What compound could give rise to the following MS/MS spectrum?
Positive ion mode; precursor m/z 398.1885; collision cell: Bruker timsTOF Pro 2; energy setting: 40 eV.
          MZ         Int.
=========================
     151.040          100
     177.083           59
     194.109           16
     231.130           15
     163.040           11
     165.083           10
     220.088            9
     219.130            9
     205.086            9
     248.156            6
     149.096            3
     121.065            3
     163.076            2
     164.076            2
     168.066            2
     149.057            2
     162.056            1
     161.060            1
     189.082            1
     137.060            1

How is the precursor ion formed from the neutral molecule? [M+H]+. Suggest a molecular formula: C22H24FN3O3. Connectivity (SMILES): COc1ccc(C(=O)NCCc2nc3c(F)cccc3n2C)c(OCC2CC2)c1.
